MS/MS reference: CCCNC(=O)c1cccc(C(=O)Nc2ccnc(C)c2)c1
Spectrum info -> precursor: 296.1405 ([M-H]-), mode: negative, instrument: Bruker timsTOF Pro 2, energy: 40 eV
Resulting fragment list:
Intense [over 30%] at m/z 107.0619 [C6H7N2-],133.0407 [C7H5N2O-],144.0456 [C9H6NO-],162.0924 [C10H12NO-],211.0884 [C13H11N2O-],296.1421 [C17H18N3O2-].
Moderate [5 to 30%] at m/z 108.0460,119.0499 [C8H7O-],146.0610 [C9H8NO-],170.0611 [C11H8NO-],183.0928 [C12H11N2-],209.0718 [C13H9N2O-],210.0795 [C13H10N2O-].
Faint [up to 5%] at m/z 77.0404 [C6H5-],91.0299 [C5H3N2-],106.0546 [C6H6N2-],168.0830,184.0767,193.0776 [C13H9N2-].
